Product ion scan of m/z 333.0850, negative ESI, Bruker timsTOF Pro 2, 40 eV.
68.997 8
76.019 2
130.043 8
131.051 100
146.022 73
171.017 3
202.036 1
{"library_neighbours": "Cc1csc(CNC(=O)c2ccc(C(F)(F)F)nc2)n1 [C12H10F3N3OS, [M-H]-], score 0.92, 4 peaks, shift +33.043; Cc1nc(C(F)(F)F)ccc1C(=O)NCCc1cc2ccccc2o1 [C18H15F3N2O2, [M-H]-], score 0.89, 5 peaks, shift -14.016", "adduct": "[M-H]-", "candidate_formulas": "C11H23FO6S2 (+0.8 ppm), C17H13F3N2O2 (-1.9 ppm), C13H22Cl2F2O3 (+2.6 ppm), C9H12F2N8O4 (-8.0 ppm); 89 CHNOPSFCl formulas within 10 ppm", "formula": "C17H13F3N2O2", "precursor_ion": "C17H12F3N2O2-", "smiles": "O=C(NCCc1cc2ccccc2o1)c1ccc(C(F)(F)F)nc1"}
